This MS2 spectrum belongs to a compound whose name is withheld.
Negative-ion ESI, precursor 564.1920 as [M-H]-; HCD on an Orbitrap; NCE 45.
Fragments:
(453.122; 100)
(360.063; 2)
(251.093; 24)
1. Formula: C31H28ClN7O2
2. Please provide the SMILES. c1(-c2c[nH]c3ccccc23)nc(Nc2cccc(NC(=O)c3cccc(NC(=O)C=CCN(C)C)c3)c2)ncc1Cl
3. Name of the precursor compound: THZ2
